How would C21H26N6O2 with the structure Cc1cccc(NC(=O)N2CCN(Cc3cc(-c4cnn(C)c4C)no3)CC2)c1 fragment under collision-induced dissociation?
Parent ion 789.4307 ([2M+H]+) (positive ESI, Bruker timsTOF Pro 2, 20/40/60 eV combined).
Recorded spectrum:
262.167 100 C13H20N5O+
395.220 30 C21H27N6O2+
99.092 10 C5H11N2+
176.082 6 C9H10N3O+
Collision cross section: 277.2
